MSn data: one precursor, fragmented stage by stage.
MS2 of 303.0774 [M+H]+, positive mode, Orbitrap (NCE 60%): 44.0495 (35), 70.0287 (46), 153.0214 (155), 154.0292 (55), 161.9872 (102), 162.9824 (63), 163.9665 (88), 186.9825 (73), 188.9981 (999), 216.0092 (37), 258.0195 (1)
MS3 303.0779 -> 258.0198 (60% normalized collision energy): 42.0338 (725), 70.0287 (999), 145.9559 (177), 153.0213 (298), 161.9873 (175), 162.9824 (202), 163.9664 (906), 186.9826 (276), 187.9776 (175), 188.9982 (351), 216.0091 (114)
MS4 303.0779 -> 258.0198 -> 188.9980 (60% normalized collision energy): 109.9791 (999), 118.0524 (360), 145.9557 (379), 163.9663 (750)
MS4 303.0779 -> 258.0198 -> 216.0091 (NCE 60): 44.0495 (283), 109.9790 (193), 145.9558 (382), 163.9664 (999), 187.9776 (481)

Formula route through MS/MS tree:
C12H17Cl2N4O+ -(C2H7N)-> C10H10Cl2N3O+ -(C3H3NO)-> C7H7Cl2N2+
C12H17Cl2N4O+ -(C2H7N)-> C10H10Cl2N3O+ -(C2H2O)-> C8H8Cl2N3+
FORMULA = C12H16Cl2N4O
SMILES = CCNC(=O)N1CCN(c2ncc(Cl)cc2Cl)CC1
